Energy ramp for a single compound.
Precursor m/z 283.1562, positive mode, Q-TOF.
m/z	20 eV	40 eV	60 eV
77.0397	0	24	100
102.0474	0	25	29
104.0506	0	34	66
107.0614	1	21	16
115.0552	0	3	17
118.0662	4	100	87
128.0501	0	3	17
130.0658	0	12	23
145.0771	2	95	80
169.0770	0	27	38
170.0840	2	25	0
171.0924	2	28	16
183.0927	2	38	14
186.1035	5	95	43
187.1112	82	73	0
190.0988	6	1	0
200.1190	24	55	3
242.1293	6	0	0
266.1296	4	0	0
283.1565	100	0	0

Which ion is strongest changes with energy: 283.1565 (C16H19N4O+) at the low end, 77.0397 (C6H5+) at the high end.
Precursor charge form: [M+H]+. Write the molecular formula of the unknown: C16H18N4O. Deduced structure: n1oc(C)cc1CNc1c(C)nn(-c2ccccc2)c1C.
